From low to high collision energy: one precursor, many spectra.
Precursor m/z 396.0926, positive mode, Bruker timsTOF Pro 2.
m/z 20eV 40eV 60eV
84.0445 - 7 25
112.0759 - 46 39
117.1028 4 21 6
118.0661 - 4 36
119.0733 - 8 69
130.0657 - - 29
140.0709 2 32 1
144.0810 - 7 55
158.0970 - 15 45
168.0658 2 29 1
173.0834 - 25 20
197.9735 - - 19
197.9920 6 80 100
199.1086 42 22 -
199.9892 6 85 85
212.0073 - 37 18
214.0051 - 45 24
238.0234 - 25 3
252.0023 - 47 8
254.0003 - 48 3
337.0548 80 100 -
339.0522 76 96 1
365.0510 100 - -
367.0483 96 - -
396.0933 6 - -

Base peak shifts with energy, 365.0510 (C16H18BrN2O3+) first, then 197.9920 (C8H9BrN+) at the top of the ramp.
1. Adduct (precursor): [M+H]+
2. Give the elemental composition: C17H22BrN3O3
3. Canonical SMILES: CCN(CC(=O)NC)C(=O)C1CC(=O)N(c2ccc(Br)c(C)c2)C1
4. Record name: 2-{1-[1-(4-bromo-3-methylphenyl)-5-oxopyrrolidin-3-yl]-N-ethylformamido}-N-methylacetamide
